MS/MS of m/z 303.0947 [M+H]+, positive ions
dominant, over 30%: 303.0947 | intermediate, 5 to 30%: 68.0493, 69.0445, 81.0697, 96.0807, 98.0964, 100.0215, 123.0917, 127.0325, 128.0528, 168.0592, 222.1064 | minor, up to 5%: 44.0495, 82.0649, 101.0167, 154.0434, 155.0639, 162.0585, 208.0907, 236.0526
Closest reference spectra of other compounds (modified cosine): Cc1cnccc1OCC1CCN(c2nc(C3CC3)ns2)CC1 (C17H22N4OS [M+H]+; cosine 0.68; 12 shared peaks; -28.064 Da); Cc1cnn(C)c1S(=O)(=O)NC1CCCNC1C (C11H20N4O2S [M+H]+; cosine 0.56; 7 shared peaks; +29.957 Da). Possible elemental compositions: C11H18N4O2S2 (+1.0 ppm), C15H17ClF2O2 (-3.6 ppm), C16H15FN2OS (-4.9 ppm); 27 CHNOPSFCl formulas within 5 ppm. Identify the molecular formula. C11H18N4O2S2. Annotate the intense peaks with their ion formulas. 222.1064 C11H16N3S+, 168.0592 C7H10N3S+, 127.0325 C5H7N2S+, 100.0215 C4H6NS+, 98.0964 C6H12N+, 96.0807 C6H10N+, 81.0697 C6H9+, 68.0493 C4H6N+. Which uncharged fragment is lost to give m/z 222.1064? H3NO2S. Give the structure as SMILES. NS(=O)(=O)CC1CCCN(c2nc(C3CC3)ns2)C1. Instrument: Orbitrap ID-X. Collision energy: merged NCE 20/45/60.
